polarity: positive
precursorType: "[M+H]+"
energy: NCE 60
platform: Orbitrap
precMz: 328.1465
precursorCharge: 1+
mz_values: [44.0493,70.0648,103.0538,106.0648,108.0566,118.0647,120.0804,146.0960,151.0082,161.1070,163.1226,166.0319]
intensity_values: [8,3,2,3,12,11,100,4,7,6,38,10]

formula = C18H21N3OS
smiles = c1cccc(N2CCN(C(=S)Nc3ccc(OC)cc3)CC2)c1
